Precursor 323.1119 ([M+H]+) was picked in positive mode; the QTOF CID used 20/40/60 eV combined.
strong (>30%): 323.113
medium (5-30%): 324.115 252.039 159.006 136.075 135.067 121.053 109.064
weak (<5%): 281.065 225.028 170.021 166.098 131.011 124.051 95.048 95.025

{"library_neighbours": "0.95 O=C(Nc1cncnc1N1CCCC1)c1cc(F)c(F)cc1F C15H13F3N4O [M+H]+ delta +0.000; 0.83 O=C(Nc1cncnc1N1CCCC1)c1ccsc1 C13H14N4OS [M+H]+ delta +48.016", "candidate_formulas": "C15H13F3N4O (+1.5 ppm), C16H18O7 (-2.0 ppm), C16H22Cl2F2 (-6.3 ppm), C17H16F2O4 (+9.2 ppm); 66 CHNOPSFCl formulas within 10 ppm", "formula": "C15H13F3N4O", "fragments": "252.039 C11H5F3N3O+, 159.006 C7H2F3O+, 135.067 C6H7N4+", "smiles": "c1cc(F)c(F)c(F)c1C(=O)Nc1cncnc1N1CCCC1"}
